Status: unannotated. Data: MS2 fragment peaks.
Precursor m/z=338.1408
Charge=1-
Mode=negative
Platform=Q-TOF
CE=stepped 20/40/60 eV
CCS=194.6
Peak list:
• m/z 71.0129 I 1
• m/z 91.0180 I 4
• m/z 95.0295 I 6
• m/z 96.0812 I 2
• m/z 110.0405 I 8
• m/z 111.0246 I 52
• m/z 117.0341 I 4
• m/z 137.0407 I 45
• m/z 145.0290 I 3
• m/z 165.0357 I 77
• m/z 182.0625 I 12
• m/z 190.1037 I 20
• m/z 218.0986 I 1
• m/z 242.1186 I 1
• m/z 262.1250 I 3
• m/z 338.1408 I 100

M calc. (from [M-H]-): 338.1408 + 1.0073 = 339.1481 Da
Within 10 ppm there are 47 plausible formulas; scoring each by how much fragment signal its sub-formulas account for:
C17H22FNO5 -0.4 ppm, 100%
C18H18FN5O -4.3 ppm, 100%
C13H18FN7O3 +7.6 ppm, 100%
C17H22FNO5 or C18H18FN5O? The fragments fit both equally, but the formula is C17H22FNO5 (-0.4 ppm, RDBE 7).
Major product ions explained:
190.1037 C12H13FN-, loss of C5H8O5
182.0625 C9H9FNO2-, loss of C8H12O3
165.0357 C9H6FO2-, loss of C8H15NO3
137.0407 C8H6FO-, loss of C9H15NO4
117.0341 C8H5O-, loss of C9H16FNO4
95.0295 C6H4F-, loss of C11H17NO5
91.0180 C6H3O-, loss of C11H18FNO4
What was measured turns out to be c1ccc(F)cc1OC(C)C(=O)N1CCC(COC)(C(=O)O)CC1, i.e. C17H22FNO5.
